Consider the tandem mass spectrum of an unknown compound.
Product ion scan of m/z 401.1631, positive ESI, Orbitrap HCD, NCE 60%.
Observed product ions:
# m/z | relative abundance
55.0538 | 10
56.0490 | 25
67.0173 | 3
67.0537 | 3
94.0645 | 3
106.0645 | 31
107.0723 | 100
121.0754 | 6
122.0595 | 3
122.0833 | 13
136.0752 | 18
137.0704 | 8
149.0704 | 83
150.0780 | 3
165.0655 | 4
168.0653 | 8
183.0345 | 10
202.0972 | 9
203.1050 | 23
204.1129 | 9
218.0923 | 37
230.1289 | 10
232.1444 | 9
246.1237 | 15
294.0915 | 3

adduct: [M+H]+
fragments: 204.1129 C11H14N3O+, 203.1050 C11H13N3O+, 107.0723 C7H9N+, 106.0645 C7H8N+, 55.0538 C4H7+
formula: C20H24N4O3S
rdbe: 11
groups: aniline nitrogen; sulfonamide; benzene ring
smiles: Cc1ccc(NS(=O)(=O)c2c(-c3nc(C4CCC4)no3)c(C)n(C)c2C)cc1
